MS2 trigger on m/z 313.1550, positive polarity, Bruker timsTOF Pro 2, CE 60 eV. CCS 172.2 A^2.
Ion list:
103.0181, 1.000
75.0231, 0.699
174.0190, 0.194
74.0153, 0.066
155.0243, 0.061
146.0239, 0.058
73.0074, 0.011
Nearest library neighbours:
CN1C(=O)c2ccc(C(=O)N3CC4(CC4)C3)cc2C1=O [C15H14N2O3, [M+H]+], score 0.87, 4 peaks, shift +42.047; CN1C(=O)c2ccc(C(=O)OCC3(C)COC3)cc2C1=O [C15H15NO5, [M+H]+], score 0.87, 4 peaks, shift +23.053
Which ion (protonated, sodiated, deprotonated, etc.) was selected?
[M+H]+
What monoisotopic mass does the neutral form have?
312.1474
Formula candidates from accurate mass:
C18H20N2O3 (+1.1 ppm), C8H18F2N8O3 (+2.3 ppm), C14H26ClFO4 (-8.5 ppm); 37 CHNOPSFCl formulas within 10 ppm
From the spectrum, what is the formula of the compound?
C18H20N2O3
Which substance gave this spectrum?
N-cyclohexyl-N-cyclopropyl-1,3-dioxo-2,3-dihydro-1H-isoindole-4-carboxamide
What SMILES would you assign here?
O=C1NC(=O)c2c1cccc2C(=O)N(C1CCCCC1)C1CC1
